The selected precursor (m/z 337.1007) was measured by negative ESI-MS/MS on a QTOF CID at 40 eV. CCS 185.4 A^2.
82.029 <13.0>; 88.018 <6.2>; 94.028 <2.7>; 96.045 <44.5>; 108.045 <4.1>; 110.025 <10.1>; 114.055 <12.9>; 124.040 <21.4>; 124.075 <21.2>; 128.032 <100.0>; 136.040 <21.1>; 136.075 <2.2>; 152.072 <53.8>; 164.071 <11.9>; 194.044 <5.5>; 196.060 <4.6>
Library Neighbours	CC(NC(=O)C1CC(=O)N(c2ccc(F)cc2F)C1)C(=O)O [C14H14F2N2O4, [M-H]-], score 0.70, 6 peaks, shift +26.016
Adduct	[M-H]-
Formula	C16H16F2N2O4
Fragments	152.072 C8H10NO2-; 128.032 C6H4F2N-; 96.045 C5H6NO-
Smiles	c1(N2CC(C(=O)NC3(C(=O)O)CCC3)CC2=O)cc(F)cc(F)c1
Name	1-[1-(3,5-difluorophenyl)-5-oxopyrrolidine-3-amido]cyclobutane-1-carboxylic acid
